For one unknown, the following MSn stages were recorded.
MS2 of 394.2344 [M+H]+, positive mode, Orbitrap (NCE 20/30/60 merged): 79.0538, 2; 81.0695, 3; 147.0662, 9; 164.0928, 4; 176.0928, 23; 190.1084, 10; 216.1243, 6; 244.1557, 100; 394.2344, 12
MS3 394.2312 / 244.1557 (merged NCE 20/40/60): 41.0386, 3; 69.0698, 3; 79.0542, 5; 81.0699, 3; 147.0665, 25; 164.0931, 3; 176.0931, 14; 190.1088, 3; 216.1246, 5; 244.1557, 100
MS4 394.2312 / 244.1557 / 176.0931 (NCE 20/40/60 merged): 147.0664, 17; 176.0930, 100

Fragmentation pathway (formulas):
C21H28N7O+, minus C8H10N2O gives C13H18N5+, minus C5H8 gives C8H10N5+
Top-ranked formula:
C21H27N7O
Inferred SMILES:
Cc1nc(N2CCC(COc3cc(C4CCC4)ncn3)CC2)c2cnn(C)c2n1
